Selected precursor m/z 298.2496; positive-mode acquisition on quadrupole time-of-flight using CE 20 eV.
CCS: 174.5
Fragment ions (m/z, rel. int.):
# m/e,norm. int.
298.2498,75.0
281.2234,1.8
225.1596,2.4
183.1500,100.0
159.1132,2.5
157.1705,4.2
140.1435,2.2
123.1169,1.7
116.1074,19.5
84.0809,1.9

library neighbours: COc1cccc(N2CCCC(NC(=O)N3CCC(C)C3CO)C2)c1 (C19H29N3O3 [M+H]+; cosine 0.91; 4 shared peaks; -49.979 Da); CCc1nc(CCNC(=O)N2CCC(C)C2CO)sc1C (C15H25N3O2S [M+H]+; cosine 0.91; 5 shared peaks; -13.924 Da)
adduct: [M+H]+
candidate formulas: C16H31N3O2 (+2.3 ppm), C9H28FN9O (+7.5 ppm), C11H29F2N7 (-9.8 ppm)
formula: C16H31N3O2
precursor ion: C16H32N3O2+
smiles: CC1(C)CC(NC(=O)NCCC2CCCO2)CC(C)(C)N1
